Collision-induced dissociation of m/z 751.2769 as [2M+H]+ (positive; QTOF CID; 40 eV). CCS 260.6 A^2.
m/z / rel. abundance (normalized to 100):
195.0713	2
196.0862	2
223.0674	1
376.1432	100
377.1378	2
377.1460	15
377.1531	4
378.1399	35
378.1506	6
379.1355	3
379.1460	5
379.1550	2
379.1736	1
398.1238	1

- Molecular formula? C19H22ClN3O3
- Annotation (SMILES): CN1CCCN(C(=O)c2coc(C3CCOCC3)n2)c2cc(Cl)ccc21
